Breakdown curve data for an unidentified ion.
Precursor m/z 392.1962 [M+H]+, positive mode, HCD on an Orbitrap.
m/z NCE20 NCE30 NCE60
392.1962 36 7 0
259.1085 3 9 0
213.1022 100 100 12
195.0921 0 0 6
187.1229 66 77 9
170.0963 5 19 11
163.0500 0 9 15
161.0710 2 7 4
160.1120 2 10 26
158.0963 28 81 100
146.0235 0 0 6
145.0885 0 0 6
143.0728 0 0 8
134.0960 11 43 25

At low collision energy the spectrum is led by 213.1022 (C13H13N2O+); at high energy, 158.0963 (C11H12N+) takes over.
Predicted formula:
C23H25N3O3
SMILES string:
C1CN(C(=O)Nc2ccc(CC(=O)OCC)cc2)Cc2cccc3c2c1cn3C
Name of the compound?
ETHYL 2-(4-{[(1-METHYL-1,3,4,6-TETRAHYDRO-5H-AZEPINO[5,4,3-CD]INDOL-5-YL)CARBONYL]AMINO}PHENYL)ACETATE
